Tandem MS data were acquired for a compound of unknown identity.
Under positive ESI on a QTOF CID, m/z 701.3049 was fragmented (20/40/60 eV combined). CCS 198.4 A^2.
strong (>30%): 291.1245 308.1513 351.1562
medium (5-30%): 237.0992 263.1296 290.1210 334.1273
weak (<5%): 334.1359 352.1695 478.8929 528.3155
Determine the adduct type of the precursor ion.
[2M+H]+
Neutral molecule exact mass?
350.1491
Give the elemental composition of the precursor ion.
C36H37N12O4+
For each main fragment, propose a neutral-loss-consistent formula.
351.1562 C18H19N6O2+; 308.1513 C17H18N5O+; 291.1245 C17H15N4O+; 263.1296 C16H15N4+
Molecular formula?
C18H18N6O2
Q: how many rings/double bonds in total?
13
What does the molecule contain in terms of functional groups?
amide; urea; benzene ring
Resolved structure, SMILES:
Cc1nc(-c2cccc(NC(=O)c3ccc(CNC(N)=O)cc3)c2)n[nH]1
